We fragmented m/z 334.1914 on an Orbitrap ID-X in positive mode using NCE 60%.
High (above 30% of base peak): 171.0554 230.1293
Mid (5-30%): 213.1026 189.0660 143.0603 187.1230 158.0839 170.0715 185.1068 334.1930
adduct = [M+H]+
formula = C21H23N3O
smiles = CCCn1cc(-c2ccncc2)cc1C(=O)NC(C)c1ccccc1
name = N-(1-PHENYLETHYL)-1-PROPYL-4-(PYRIDIN-4-YL)-1H-PYRROLE-2-CARBOXAMIDE
